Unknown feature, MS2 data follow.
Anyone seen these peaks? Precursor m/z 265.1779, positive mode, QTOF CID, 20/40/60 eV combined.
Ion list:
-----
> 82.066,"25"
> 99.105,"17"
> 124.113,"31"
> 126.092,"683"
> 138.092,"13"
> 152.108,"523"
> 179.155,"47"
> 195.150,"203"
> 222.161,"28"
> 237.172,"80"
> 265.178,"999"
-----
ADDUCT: [M+H]+
NEUTRAL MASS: 264.1699
PRECURSOR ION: C12H21N6O+
FRAGMENTS: 195.150 C11H19N2O+, 179.155 C11H19N2+, 152.108 C9H14NO+, 126.092 C7H12NO+, 124.113 C8H14N+
FORMULA: C12H20N6O
RDBE: 6
GROUPS: amide; tertiary amine; pyrrolidine
SMILES: CN(C)CC1(C(=O)N2CCCC2c2nnn[nH]2)CC1
